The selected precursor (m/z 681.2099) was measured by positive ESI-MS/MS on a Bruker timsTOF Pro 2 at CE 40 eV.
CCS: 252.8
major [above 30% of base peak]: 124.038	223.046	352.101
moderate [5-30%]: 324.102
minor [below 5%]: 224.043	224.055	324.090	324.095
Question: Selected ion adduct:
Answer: [2M+Na]+
Question: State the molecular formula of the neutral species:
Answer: C13H14F3N5O2
Question: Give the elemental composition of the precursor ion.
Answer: C26H28F6N10NaO4+
Question: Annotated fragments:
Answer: 124.038 C4H7NNaO2+
Question: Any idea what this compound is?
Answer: 3-(1-hydroxypropan-2-yl)-1-{1-[2-(trifluoromethyl)phenyl]-1H-1,2,3-triazol-4-yl}urea
Question: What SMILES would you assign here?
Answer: CC(CO)NC(=O)Nc1cn(-c2ccccc2C(F)(F)F)nn1
